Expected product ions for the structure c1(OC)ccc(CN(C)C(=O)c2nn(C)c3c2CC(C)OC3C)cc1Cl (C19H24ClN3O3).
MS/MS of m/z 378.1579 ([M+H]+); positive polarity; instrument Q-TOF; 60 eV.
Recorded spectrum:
{"msms": [[77.0389, 26, "C6H5+"], [105.0337, 27, "C7H5O+"], [155.0262, 100, "C8H8ClO+"]]}
CCS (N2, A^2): 192.8
